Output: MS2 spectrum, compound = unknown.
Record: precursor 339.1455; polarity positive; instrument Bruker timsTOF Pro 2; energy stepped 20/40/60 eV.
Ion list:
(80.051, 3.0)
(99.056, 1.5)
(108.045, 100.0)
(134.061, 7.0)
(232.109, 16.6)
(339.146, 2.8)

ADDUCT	[M+H]+
FORMULA	C18H18N4O3
SMILES	Cc1[nH]ccc1C(=O)N1CCNC(=O)C1Cc1nc2ccccc2o1
